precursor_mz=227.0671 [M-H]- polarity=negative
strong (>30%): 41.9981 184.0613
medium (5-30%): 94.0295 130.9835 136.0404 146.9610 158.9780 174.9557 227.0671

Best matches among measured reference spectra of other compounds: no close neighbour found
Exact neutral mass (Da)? 228.0746
Possible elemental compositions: C7H14F2N2O2S (-0.1 ppm), C9H12N2O5 (-1.1 ppm), C15H10F2 (-3.0 ppm), C10H13FN2OS (+4.9 ppm); 9 CHNOPSFCl formulas within 5 ppm
Formula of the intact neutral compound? C9H12N2O5
What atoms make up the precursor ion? C9H11N2O5-
Chemotaxonomic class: Nucleosides, nucleotides, and analogues > Pyrimidine nucleosides > Pyrimidine 2-deoxyribonucleosides
Putative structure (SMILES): [nH]1c(=O)ccn(C2CC(O)C(CO)O2)c1=O
Proper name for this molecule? 2'-DEOXYURIDINE
Which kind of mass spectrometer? Orbitrap ID-X
Collision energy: NCE 20
